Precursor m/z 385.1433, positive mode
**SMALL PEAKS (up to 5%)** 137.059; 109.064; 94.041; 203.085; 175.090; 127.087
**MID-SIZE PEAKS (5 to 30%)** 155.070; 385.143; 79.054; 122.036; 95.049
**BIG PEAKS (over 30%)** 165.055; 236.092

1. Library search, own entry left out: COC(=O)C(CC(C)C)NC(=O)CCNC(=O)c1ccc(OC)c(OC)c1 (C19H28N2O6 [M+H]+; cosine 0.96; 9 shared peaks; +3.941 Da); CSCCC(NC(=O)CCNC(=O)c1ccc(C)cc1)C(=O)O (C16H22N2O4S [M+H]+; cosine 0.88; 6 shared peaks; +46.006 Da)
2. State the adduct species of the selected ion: [M+H]+
3. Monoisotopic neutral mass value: 384.1355
4. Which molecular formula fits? C17H24N2O6S
5. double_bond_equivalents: 7
6. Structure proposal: COc1ccc(C(=O)NCCC(=O)NC(CCSC)C(=O)O)cc1OC
7. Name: N-((3,4-dimethoxyphenyl)carbonyl)-beta-alanylmethionine
8. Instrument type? Orbitrap ID-X
9. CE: merged NCE 15/20/60
